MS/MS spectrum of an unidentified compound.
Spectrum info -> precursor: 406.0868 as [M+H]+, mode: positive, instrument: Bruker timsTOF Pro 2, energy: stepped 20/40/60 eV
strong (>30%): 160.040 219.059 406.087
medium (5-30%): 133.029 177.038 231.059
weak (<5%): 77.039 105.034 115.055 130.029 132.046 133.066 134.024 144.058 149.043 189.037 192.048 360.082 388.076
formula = C21H15N3O4S
smiles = O=C(CN1C(=O)c2ccccc2C1=O)Nc1nc(-c2ccc3c(c2)CCO3)cs1
